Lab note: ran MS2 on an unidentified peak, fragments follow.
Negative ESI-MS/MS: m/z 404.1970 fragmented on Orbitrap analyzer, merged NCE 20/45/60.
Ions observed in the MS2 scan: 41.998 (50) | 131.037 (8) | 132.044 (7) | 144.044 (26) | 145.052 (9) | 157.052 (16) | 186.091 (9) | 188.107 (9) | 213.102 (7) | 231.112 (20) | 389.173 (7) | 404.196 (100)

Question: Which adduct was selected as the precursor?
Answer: [M-H]-
Question: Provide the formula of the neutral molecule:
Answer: C24H27N3O3
Question: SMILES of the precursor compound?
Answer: COc1ccc2[nH]cc(CCNC(=O)C(C(C)C)N3Cc4ccccc4C3=O)c2c1
Question: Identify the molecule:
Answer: EiM08-27874
